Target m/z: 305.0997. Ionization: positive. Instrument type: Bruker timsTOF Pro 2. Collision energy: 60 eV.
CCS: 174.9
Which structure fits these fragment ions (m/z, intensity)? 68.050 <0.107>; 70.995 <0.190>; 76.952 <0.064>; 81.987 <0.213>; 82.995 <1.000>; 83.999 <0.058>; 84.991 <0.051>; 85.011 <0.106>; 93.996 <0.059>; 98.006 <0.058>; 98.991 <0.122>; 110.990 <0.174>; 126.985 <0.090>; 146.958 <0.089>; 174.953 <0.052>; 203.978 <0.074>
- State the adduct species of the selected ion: [M+H]+
- Which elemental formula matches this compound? C12H20N2O3S2
- Inferred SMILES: CNS(=O)(=O)c1csc(C(=O)NC(C)C(C)(C)C)c1
